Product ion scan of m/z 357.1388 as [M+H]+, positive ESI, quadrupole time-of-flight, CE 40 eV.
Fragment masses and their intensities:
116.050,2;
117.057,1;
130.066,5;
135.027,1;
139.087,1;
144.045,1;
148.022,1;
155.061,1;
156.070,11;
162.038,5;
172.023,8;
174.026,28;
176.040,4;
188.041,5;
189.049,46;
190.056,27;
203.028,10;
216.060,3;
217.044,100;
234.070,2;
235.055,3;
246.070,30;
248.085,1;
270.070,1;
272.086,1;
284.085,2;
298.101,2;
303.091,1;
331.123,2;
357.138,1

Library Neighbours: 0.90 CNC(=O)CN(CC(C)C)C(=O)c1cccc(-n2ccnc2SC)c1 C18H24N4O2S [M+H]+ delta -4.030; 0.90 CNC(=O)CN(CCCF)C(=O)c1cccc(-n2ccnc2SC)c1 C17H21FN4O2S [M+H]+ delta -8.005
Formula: C18H20N4O2S
Precursor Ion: C18H21N4O2S+
Fragments: 246.070 C12H12N3OS+, 217.044 C11H9N2OS+, 189.049 C10H9N2S+
Smiles: CC#CCN(CC(=O)NC)C(=O)c1cccc(-n2ccnc2SC)c1
